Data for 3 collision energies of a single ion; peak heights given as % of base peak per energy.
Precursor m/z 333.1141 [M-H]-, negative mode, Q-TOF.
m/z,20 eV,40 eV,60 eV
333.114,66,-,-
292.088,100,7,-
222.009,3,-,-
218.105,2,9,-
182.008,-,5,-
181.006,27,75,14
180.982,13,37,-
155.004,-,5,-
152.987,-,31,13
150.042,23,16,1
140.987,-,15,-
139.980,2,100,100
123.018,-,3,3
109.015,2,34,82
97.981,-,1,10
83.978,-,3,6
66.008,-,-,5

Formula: C14H18N6O2S
Smiles: Cc1nn2c(SCC(=O)NC(C3CC3)C3CC3)nnc2nc1O
Name: N-(dicyclopropylmethyl)-2-({7-hydroxy-6-methyl-[1,2,4]triazolo[4,3-b][1,2,4]triazin-3-yl}sulfanyl)acetamide
